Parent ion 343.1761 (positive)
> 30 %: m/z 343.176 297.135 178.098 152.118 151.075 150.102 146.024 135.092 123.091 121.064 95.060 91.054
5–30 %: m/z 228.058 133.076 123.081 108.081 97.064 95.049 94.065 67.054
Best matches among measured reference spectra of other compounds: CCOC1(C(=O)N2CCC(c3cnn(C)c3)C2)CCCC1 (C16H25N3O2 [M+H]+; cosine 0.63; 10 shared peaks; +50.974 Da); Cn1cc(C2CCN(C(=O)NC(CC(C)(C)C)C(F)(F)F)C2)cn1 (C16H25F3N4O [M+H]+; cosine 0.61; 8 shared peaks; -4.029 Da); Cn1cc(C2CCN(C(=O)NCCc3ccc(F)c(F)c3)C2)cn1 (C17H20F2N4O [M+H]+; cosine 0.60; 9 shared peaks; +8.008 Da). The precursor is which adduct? [M+H]+. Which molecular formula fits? C18H22N4O3. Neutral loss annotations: C2H6O (ethanol) to 297.135. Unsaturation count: 10. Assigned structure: CCOC(=O)c1ccc(NC(=O)N2CCC(c3cnn(C)c3)C2)cc1. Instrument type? Orbitrap ID-X. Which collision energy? NCE 20/30/60 merged.
